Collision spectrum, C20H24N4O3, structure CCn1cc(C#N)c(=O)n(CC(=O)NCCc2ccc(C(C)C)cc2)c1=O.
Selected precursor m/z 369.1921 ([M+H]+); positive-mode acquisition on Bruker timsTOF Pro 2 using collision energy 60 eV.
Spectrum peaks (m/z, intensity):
mz,intensity
77.0383,95
79.0549,119
80.0132,999
83.0241,83
91.0543,497
103.0545,97
105.0703,754
106.0407,142
107.0244,745
117.0707,267
119.0861,478
121.0037,102
122.0351,110
123.0194,823
132.0942,133
134.0709,68
135.0563,90
147.1175,370
150.0673,69
178.0617,662
